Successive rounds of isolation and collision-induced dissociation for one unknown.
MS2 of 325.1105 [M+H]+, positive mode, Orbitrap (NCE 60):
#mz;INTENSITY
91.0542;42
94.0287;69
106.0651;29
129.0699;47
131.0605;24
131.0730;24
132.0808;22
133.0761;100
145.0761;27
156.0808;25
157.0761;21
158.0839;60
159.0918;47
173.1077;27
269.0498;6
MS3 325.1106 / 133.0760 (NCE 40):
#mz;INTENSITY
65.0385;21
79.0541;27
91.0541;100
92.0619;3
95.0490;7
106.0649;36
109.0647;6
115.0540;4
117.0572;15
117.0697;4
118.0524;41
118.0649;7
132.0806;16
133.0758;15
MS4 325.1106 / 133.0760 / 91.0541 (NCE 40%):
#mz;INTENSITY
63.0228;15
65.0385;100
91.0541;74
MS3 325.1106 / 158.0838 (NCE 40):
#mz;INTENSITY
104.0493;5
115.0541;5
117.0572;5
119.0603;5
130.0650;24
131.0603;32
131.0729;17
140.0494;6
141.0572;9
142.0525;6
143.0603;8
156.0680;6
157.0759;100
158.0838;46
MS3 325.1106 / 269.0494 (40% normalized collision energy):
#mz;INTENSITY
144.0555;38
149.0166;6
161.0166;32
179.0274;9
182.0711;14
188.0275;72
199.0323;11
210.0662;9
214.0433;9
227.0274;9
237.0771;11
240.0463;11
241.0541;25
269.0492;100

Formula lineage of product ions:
C17H17N4OS+, minus C4H8 gives C13H9N4OS+
Write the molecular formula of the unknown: C17H16N4OS. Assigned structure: CC(C)(C)c1ccc(-c2nn3c(-c4ccco4)nnc3s2)cc1.
